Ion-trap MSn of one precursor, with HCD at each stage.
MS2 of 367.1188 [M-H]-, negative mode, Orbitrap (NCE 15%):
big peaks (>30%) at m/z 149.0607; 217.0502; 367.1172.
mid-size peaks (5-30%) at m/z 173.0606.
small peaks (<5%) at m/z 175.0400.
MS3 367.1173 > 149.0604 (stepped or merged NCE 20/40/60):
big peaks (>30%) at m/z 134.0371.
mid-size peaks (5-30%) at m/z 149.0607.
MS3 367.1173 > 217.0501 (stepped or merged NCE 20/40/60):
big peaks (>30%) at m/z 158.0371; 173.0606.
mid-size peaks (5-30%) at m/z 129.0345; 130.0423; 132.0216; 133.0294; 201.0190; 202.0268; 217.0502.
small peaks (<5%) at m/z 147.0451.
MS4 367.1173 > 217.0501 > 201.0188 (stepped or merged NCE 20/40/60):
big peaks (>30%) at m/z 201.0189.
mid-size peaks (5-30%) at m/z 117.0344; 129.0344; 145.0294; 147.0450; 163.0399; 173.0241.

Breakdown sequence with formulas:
C21H19O6- -(C12H10O4)-> C9H9O2-
C21H19O6- -(C9H10O2)-> C12H9O4- -(CH4)-> C11H5O4-
1. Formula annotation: C21H20O6
2. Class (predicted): Phenylpropanoids and polyketides > Diarylheptanoids > Linear diarylheptanoids
3. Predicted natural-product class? Shikimates and Phenylpropanoids; Diarylheptanoids; Linear diarylheptanoids
4. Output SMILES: COc1cc(C=CC(=O)CC(=O)C=Cc2ccc(O)c(OC)c2)ccc1O
5. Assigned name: curcumin
